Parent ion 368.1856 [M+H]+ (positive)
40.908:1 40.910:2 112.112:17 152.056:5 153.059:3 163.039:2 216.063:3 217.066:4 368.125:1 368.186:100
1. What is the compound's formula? C22H25NO4
2. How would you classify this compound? Benzene and substituted derivatives / Benzophenones
3. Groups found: ester; ketone; methoxy; tertiary amine; benzene ring; piperidine
4. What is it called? Pitofenone
5. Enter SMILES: COC(=O)c1ccccc1C(=O)c1ccc(OCCN2CCCCC2)cc1
6. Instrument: Orbitrap ID-X
7. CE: NCE 20
